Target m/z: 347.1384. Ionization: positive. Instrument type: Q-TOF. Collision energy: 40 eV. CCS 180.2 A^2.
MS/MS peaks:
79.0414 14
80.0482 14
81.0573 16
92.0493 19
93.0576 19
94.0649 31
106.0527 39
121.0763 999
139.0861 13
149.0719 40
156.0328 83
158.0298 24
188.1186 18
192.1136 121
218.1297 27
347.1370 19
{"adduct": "[M+H]+", "neutral_mass": "346.1309", "candidate_formulas": "C16H19ClN6O (+0.7 ppm), C21H18N2O3 (-1.8 ppm), C16H18F4N2O2 (+2.0 ppm), C12H14F4N8 (+9.7 ppm); 80 CHNOPSFCl formulas within 10 ppm", "formula": "C16H19ClN6O", "precursor_ion": "C16H20ClN6O+", "smiles": "N(C)(C)c1ccnc(C(=O)N2CCN(c3ncncc3Cl)CC2)c1"}
